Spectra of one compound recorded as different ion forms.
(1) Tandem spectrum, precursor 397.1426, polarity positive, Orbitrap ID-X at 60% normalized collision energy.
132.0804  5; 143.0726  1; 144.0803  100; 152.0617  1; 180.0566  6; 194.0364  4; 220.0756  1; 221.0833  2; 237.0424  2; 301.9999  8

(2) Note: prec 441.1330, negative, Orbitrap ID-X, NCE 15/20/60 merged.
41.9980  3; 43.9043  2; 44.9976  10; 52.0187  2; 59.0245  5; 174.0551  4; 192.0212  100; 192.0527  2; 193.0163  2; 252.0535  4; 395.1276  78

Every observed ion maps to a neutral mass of 396.1353 from 397.1426 as [M+H]+, 396.1348 from 441.1330 as [M+HCOO]-.
FORMULA: C21H21ClN4O2
FRAGMENTS: from the [M+HCOO]- precursor, 395.1276 C21H20ClN4O2-; 252.0535 C11H11ClN3O2-; 59.0245 CH3N2O-
SMILES: Cc1cc2cc(CNC(=O)NC3CC(=O)N(c4ccc(Cl)cc4)C3)ccc2[nH]1
